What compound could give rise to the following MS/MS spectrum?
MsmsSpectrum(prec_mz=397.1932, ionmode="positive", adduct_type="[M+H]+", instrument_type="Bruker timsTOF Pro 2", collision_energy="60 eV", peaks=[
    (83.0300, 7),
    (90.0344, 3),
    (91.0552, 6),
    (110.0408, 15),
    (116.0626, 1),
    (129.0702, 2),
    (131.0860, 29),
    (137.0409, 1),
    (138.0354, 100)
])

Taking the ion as [M+H]+, the neutral mass is 397.1932 - 1.0073 = 396.1859 Da.
Of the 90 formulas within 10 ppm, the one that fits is C23H25FN2O3 (+2.5 ppm, RDBE 12).
Breaking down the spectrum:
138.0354 C7H5FNO+, loss of C16H21NO2
131.0860 C10H11+, loss of C13H15FN2O3
110.0408 C6H5FN+, loss of C17H21NO3
90.0344 C6H4N+, loss of C17H22FNO3
Putative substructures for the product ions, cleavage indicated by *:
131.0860 *C1CCCc2ccccc21
110.0408 *Nc1ccc(*)c(F)c1
In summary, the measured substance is c1(F)cc(NC(=O)CC2CCCc3ccccc32)ccc1C(=O)N1CCOCC1, of composition C23H25FN2O3.
